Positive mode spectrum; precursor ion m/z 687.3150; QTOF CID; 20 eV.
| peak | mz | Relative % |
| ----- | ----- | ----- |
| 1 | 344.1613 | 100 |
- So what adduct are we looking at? [2M+H]+
- Formula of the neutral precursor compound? C18H21N3O4
